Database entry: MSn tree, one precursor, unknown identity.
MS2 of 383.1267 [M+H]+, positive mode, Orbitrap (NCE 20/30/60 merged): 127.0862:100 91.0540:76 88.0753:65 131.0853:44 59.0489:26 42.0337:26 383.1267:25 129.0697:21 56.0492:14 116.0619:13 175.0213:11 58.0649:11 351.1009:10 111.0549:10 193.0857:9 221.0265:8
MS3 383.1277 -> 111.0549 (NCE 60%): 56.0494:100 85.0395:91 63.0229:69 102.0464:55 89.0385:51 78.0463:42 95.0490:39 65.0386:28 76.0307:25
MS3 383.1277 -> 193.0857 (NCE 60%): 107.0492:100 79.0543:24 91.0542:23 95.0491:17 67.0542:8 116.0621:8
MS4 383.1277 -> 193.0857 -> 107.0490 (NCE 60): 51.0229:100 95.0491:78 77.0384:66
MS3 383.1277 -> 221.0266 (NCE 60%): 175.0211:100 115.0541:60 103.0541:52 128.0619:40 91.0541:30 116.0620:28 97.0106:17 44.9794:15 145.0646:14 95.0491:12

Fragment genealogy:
C17H23N2O6S+ -(C12H16O5S)-> C5H7N2O+
C17H23N2O6S+ -(C6H14N2O3)-> C11H9O3S+
- Neutral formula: C17H22N2O6S
- Elucidated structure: C1CCc2cc(C(=O)O)cc(S(=O)(=O)N3CC(=O)N(CCOC)C3)c2C1
